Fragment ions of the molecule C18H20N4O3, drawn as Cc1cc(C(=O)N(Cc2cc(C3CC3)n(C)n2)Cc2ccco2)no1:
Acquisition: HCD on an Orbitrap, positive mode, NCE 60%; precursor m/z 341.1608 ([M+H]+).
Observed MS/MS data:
DOMINANT (above 30% of base peak) | 81.0331 [C5H5O+]; 135.0914 [C8H11N2+]
INTERMEDIATE (5-30%) | 53.0383 [C4H5+]
MINOR (below 5%) | 131.0726; 145.0757 [C9H9N2+]; 146.0835 [C9H10N2+]; 171.0915; 172.0993; 186.1149; 187.1228
